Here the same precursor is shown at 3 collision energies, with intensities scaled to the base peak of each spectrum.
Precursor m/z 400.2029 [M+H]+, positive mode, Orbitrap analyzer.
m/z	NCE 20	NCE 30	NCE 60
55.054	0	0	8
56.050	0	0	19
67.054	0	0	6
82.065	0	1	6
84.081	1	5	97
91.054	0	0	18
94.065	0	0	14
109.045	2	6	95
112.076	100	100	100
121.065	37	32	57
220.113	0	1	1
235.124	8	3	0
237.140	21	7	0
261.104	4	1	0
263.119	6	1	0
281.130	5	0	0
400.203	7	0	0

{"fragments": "237.140 C13H18FN2O+; 121.065 C8H9O+; 112.076 C6H10NO+; 109.045 C7H6F+; 94.065 C6H8N+; 91.054 C7H7+; 84.081 C5H10N+; 56.050 C3H6N+", "formula": "C22H26FN3O3", "smiles": "COc1cccc(CNC(=O)N2CCC(C(=O)NCc3ccc(F)cc3)CC2)c1"}
